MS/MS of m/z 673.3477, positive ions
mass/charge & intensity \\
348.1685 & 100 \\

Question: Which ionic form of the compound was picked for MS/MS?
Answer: [2M+Na]+
Question: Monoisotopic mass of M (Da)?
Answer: 325.1790
Question: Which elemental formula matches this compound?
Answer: C19H23N3O2
Question: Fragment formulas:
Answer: 348.1685 C19H23N3NaO2+
Question: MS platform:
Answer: Bruker timsTOF Pro 2
Question: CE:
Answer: 60 eV
Question: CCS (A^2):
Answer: 253.5
